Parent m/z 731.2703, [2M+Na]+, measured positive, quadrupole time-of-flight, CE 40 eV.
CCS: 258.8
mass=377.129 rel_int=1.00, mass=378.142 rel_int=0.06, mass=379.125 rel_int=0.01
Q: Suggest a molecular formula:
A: C15H17F3N6O
